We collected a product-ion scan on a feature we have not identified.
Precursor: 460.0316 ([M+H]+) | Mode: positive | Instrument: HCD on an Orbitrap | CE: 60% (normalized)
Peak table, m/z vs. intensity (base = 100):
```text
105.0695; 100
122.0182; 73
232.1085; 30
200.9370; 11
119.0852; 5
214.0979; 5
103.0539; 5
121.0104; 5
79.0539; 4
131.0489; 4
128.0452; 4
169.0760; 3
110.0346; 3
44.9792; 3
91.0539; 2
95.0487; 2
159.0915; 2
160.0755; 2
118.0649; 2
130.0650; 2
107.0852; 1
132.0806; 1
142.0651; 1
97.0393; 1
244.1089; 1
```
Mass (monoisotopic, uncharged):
459.0252
Any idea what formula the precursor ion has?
C20H19BrN3O3S+
Fragment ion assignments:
232.1085 C12H14N3O2+, 122.0182 C7H6S+, 105.0695 C8H9+
Fragment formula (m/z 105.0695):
C8H9+
Assign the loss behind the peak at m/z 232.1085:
C8H5BrOS
Formula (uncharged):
C20H18BrN3O3S
Ring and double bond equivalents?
13
Which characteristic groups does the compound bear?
carboxylic acid, amide, thioether, benzene ring, pyrazole, aryl bromide
Proposed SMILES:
O=C(CSc1ccc(Br)cc1)Nc1cn(CCc2ccccc2)nc1C(=O)O
